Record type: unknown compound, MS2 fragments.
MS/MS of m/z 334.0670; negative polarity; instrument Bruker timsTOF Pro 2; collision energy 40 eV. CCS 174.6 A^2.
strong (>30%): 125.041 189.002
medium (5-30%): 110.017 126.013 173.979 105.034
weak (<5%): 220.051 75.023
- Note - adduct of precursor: [M-H]-
- Empirical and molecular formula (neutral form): C15H14FN3O3S
- Connectivity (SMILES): c1(S(=O)(=O)Nc2cc(C#N)ccc2NC)ccc(OC)c(F)c1
